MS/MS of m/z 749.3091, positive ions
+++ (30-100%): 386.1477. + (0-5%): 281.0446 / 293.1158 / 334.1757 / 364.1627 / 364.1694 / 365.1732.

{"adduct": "[2M+Na]+", "formula": "C18H22FN3O4", "precursor_ion": "C36H44F2N6NaO8+", "instrument": "Bruker timsTOF Pro 2", "collision_energy": "40 eV", "ccs": "249.7"}
